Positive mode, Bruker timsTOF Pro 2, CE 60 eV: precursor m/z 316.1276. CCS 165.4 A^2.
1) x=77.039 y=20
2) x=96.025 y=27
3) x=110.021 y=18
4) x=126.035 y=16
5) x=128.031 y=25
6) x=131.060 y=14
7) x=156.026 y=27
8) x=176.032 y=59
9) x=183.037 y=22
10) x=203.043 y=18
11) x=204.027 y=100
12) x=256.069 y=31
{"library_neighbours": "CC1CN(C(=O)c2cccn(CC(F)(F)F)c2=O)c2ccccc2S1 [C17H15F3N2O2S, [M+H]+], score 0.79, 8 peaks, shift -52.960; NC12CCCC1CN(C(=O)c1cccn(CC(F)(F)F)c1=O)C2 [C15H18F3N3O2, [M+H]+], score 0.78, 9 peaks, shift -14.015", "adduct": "[M+H]+", "neutral_mass": "315.1195", "candidate_formulas": "C10H18N7O3P (-1.7 ppm), C14H16F3N3O2 (+2.7 ppm), C11H17N5O6 (+7.7 ppm); 43 CHNOPSFCl formulas within 10 ppm", "formula": "C14H16F3N3O2", "fragments": "256.069 C11H9F3N3O+; 204.027 C8H5F3NO2+; 203.043 C8H6F3N2O+; 176.032 C7H5F3NO+; 131.060 C8H7N2+; 128.031 C6H4F2N+; 77.039 C6H5+", "smiles": "NC12CCC1CN(C(=O)c1cccn(CC(F)(F)F)c1=O)C2"}
